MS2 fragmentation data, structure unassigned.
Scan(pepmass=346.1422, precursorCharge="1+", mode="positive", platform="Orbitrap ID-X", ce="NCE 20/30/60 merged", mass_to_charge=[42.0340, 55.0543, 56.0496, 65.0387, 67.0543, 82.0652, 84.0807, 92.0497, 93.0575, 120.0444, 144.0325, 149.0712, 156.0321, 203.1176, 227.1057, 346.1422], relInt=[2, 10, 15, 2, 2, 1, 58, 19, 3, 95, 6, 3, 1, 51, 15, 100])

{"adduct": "[M+H]+", "formula": "C17H20ClN5O", "groups": "amide, aniline nitrogen, pyridine, piperidine, pyrimidine, aryl chloride", "smiles": "CN(c1ncc(Cl)cn1)C1CCN(C(=O)Cc2cccnc2)CC1"}
